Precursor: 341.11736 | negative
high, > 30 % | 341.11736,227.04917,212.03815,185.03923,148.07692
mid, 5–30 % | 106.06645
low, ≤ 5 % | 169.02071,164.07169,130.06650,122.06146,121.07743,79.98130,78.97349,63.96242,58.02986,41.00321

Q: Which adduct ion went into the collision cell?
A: [M-H]-
Q: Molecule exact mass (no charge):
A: 342.1249
Q: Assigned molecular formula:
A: C15H22N2O5S
Q: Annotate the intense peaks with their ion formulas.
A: 227.04917 C9H11N2O3S-; 212.03815 C9H10NO3S-; 148.07692 C9H10NO-
Q: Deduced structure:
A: CC(=O)Nc1cc(S(=O)(=O)NC(CC(C)C)C(=O)O)ccc1C
Q: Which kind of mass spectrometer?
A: Orbitrap ID-X
Q: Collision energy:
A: stepped or merged NCE 20/30/60
